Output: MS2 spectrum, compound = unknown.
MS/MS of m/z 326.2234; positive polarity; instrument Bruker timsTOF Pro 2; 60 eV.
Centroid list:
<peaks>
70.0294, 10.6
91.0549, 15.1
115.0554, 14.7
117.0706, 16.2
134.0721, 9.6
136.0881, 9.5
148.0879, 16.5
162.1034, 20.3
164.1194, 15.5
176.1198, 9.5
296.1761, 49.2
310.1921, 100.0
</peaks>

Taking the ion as [M+H]+, the neutral mass is 326.2234 - 1.0073 = 325.2161 Da.
Within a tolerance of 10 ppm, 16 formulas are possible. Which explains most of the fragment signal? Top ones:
C17H28FN3O2 -1.3 ppm, 95%
C20H27N3O +2.2 ppm, 100%
C18H32NO2P -2.9 ppm, 95%
C13H24FN9 +6.9 ppm, 96%
Formula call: C20H27N3O | +2.2 ppm | RDBE 9
Main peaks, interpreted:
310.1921 C19H24N3O+, loss of CH4
296.1761 C18H22N3O+, loss of C2H6
164.1194 C9H14N3+, loss of C11H14O
162.1034 C9H12N3+, loss of C11H16O
148.0879 C8H10N3+, loss of C12H18O
117.0706 C9H9+, loss of C11H19N3O
115.0554 C9H7+, loss of C11H21N3O
91.0549 C7H7+, loss of C13H21N3O; benzyl/tropylium
70.0294 C3H4NO+, loss of C17H24N2
The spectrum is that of [(3R,4R)-1-(2-tert-butylpyrimidin-4-yl)-4-phenylpiperidin-3-yl]methanol, C20H27N3O, SMILES CC(C)(C)c1nccc(N2CCC(c3ccccc3)C(CO)C2)n1.
